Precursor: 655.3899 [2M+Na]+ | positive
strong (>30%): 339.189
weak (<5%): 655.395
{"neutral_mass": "316.1998", "formula": "C15H28N2O5", "fragments": "339.189 C15H28N2NaO5+", "instrument": "Bruker timsTOF Pro 2", "collision_energy": "20 eV", "ccs": "242.4"}
